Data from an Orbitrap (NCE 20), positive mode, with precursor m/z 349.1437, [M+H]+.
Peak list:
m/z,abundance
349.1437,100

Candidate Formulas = C12H24ClF3N4S (+0.6 ppm), C15H20N6O2S (-1.2 ppm), C10H21ClN10S (+1.2 ppm), C17H21ClN4O2 (+3.2 ppm), C12H27ClFN2O4P (-4.8 ppm); 38 CHNOPSFCl formulas within 5 ppm
Formula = C15H20N6O2S
